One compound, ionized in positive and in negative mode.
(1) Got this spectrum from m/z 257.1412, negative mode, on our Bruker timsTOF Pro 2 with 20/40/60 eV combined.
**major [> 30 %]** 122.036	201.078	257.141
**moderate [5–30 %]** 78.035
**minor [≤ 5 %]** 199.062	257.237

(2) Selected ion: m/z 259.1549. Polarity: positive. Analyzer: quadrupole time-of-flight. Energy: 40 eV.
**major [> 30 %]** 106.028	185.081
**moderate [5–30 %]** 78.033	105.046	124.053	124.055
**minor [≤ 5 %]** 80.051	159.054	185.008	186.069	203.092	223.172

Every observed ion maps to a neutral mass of 258.1485 from 257.1412 as [M-H]-, 258.1476 from 259.1549 as [M+H]+.
formula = C14H18N4O
fragments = from the [M-H]- precursor, 201.078 C10H9N4O-, 199.062 C10H7N4O-, 122.036 C5H4N3O-, 78.035 C5H4N-
smiles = Cc1cc(NC(=O)c2cccnc2)n(C(C)(C)C)n1
